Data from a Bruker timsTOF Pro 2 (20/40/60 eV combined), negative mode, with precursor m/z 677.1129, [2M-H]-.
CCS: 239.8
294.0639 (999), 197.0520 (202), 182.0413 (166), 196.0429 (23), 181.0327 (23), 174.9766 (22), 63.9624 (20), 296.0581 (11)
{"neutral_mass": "339.0599", "formula": "C15H17NO4S2", "fragments": "294.0639 C14H16NO2S2-; 182.0413 C9H10O2S-", "groups": "carboxylic acid; sulfonamide; benzene ring; thiophene", "name": "2-methyl-2-(4-{[(thiophen-2-yl)methyl]sulfamoyl}phenyl)propanoic acid", "smiles": "CC(C)(C(=O)O)c1ccc(S(=O)(=O)NCc2cccs2)cc1"}
